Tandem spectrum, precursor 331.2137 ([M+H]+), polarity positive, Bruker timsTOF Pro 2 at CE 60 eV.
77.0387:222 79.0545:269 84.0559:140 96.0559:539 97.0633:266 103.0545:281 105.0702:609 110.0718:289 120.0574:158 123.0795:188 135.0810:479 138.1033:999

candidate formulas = C11H26N10S (+0.5 ppm), C18H26N4O2 (+2.6 ppm), C11H23FN10O (+7.2 ppm), C15H27F5N2 (-9.1 ppm); 20 CHNOPSFCl formulas within 10 ppm
formula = C18H26N4O2
fragments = 138.1033 C7H12N3+; 135.0810 C9H11O+; 105.0702 C8H9+; 103.0545 C8H7+; 97.0633 C6H9O+; 96.0559 C4H6N3+; 79.0545 C6H7+; 77.0387 C6H5+
diagnostic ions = 77.0387 = phenyl
smiles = COc1cccc(C(C)CC(=O)NC(c2nnc(C)[nH]2)C(C)C)c1
name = 3-(3-methoxyphenyl)-N-[2-methyl-1-(5-methyl-4H-1,2,4-triazol-3-yl)propyl]butanamide
